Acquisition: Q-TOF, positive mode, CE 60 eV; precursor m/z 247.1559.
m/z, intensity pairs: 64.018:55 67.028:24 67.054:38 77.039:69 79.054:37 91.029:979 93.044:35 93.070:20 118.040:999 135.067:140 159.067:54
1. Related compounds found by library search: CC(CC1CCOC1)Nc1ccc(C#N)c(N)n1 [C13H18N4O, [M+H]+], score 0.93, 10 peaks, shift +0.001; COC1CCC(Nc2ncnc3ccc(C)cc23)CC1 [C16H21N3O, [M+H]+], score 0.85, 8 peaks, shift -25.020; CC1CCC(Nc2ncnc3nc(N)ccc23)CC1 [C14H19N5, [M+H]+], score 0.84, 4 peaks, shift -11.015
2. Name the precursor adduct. [M+H]+
3. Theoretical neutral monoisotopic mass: 246.1481
4. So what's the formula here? C13H18N4O
5. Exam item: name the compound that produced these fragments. 2-amino-6-[(1-cyclobutyl-3-hydroxypropan-2-yl)amino]pyridine-3-carbonitrile
6. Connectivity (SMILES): N#Cc1ccc(NC(CO)CC2CCC2)nc1N
